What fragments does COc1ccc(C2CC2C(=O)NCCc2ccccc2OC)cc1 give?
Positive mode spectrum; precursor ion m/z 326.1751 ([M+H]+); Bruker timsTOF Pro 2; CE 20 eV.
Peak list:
175.0761 (100, C11H11O2+), 135.0811 (16, C9H11O+), 152.1076 (15, C9H14NO+), 160.0526 (11, C10H8O2+), 326.1758 (10, C20H24NO3+), 147.0812 (7, C10H11O+)
Collision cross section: 183.0
